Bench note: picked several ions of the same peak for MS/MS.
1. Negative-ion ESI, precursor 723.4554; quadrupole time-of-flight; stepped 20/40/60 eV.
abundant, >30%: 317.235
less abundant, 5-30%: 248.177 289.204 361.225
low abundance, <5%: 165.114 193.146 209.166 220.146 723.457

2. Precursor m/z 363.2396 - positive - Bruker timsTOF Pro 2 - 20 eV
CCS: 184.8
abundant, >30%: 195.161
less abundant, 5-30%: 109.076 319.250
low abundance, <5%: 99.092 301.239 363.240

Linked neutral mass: 362.2313 from 723.4554 as [2M-H]-; 362.2323 from 363.2396 as [M+H]+
{"formula": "C19H30N4O3", "fragments": "from the [M+H]+ precursor, 319.250 C18H31N4O+; 301.239 C18H29N4+; 195.161 C10H19N4+; 109.076 C6H9N2+", "smiles": "CCn1ccnc1CN1CCN(C(=O)C2(C(=O)O)CCCCCC2)CC1"}
